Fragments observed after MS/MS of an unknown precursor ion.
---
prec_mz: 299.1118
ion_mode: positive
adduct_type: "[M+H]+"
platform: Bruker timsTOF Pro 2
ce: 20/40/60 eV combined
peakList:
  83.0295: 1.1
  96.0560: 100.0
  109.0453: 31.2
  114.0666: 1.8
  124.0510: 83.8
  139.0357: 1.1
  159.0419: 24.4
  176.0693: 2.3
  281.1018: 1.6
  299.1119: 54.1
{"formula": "C13H13F3N4O", "groups": "amide, benzene ring, trifluoromethyl", "smiles": "Cc1n[nH]c(CC(=O)NC(c2ccccc2)C(F)(F)F)n1"}
